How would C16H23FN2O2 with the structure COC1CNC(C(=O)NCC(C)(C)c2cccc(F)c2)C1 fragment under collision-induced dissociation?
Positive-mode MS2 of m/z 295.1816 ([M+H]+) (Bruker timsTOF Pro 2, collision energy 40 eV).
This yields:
**intense, > 30 %** 68.050 [C4H6N+],100.076 [C5H10NO+]
**moderate, 5–30 %** 109.046 [C7H6F+]
**faint, ≤ 5 %** 151.093 [C10H12F+]
